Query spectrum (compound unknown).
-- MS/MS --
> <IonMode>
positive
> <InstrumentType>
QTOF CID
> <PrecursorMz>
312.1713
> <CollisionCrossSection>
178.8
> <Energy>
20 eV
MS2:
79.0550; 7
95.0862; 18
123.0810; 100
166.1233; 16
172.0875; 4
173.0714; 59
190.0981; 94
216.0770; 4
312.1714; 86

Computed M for [M+H]+: 312.1713 - 1.0073 = 311.1640
26 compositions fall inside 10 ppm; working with C18H21N3O2 (+2.1 ppm; RDBE 10).
Identify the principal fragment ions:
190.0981 C10H12N3O+, loss of C8H10O
173.0714 C10H9N2O+, loss of C8H13NO
166.1233 C10H16NO+, loss of C8H6N2O
123.0810 C8H11O+, loss of C10H11N3O
95.0862 C7H11+, loss of C11H11N3O2
Substructure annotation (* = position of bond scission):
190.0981 *NCCn1ncc2ccccc2c1=O
173.0714 *CCn1ncc2ccccc2c1=O
166.1233 *CCNC(=O)C1C2CCCCC21
123.0810 *C(=O)C1C2CCCCC21
What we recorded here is N-[2-(1-oxo-1,2-dihydrophthalazin-2-yl)ethyl]bicyclo[4.1.0]heptane-7-carboxamide, with formula C18H21N3O2 and SMILES c1ccc2c(=O)n(CCNC(=O)C3C4CCCCC43)ncc2c1.
This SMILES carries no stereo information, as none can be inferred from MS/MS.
